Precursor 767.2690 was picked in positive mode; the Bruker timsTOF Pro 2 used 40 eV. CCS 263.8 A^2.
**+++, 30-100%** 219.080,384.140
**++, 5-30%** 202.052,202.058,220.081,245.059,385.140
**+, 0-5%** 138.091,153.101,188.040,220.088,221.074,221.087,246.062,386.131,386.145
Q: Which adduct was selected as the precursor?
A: [2M+H]+
Q: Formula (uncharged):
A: C17H22FN3O4S
Q: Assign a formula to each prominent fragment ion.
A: 245.059 C9H13N2O4S+, 221.074 C11H13N2OS+
Q: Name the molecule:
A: N2-[2-(3-fluorophenyl)ethyl]-N8-methyl-5,5-dioxo-5lambda6-thia-2-azaspiro[3.4]octane-2,8-dicarboxamide
Q: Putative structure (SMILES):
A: CNC(=O)C1CCS(=O)(=O)C12CN(C(=O)NCCc1cccc(F)c1)C2
